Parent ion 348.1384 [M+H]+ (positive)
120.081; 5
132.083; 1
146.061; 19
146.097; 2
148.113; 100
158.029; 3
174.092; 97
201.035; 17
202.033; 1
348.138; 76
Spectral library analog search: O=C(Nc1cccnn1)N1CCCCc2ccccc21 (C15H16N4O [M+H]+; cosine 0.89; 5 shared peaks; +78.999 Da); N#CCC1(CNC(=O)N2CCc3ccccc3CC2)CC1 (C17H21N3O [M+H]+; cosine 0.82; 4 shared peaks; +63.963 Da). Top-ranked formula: C17H21N3O3S. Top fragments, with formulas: 174.092 C11H12NO+, 148.113 C10H14N+, 146.061 C9H8NO+. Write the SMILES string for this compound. Cc1ccc2c(c1)N(C(=O)c1[nH]c(C)c(S(N)(=O)=O)c1C)CCC2. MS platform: Bruker timsTOF Pro 2. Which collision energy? 20 eV. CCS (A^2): 181.9.
